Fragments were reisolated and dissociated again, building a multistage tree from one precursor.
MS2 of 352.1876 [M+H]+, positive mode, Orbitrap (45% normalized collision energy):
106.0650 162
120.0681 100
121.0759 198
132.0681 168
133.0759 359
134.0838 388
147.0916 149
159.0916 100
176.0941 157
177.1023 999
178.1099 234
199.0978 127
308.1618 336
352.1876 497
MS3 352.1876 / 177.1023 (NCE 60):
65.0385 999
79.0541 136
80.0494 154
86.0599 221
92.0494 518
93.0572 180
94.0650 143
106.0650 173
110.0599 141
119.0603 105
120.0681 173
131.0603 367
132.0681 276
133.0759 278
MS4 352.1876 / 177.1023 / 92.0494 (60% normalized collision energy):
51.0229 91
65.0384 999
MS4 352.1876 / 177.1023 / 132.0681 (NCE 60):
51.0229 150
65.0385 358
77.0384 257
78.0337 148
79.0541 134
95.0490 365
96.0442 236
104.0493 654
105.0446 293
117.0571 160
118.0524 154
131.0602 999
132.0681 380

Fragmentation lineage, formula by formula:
C18H22N7O+, minus C8H9N5 gives C10H13N2O+, minus C4H7NO gives C6H6N+
C18H22N7O+, minus C8H9N5 gives C10H13N2O+, minus C2H5O gives C8H8N2+
{"formula": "C18H21N7O", "smiles": "Cc1cnn(-c2cc(NCc3ccnc(N4CCOCC4)c3)ncn2)c1"}
